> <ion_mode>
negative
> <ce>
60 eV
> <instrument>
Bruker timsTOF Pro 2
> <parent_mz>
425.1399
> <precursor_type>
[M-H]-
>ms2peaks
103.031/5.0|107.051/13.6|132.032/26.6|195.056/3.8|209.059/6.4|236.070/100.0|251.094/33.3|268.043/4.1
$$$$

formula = C20H22N6O3S
fragments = 251.094 C14H11N4O-; 107.051 C7H7O-
smiles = COc1ccc(-n2c(SC(C(=O)NC(N)=O)C(C)C)nnc2-c2ccncc2)cc1
name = (2-{[4-(4-methoxyphenyl)-5-(pyridin-4-yl)-4H-1,2,4-triazol-3-yl]sulfanyl}-3-methylbutanoyl)urea
